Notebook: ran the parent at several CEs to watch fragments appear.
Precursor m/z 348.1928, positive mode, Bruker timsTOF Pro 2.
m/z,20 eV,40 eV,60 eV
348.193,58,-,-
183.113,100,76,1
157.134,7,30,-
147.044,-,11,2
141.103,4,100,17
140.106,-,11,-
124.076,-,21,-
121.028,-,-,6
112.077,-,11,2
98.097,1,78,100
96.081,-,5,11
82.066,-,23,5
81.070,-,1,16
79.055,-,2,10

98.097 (C6H12N+) becomes the base peak at high energy, while 183.113 (C9H15N2O2+) holds that role at low energy.
Q: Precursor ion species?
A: [M+H]+
Q: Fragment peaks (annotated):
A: 183.113 C9H15N2O2+; 157.134 C8H17N2O+; 147.044 C9H7O2+; 141.103 C7H13N2O+; 124.076 C7H10NO+; 112.077 C6H10NO+; 98.097 C6H12N+; 96.081 C6H10N+
Q: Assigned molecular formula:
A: C18H25N3O4
Q: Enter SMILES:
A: CC(=O)NCC1CCN(C(=O)NCC2COc3ccccc3O2)CC1
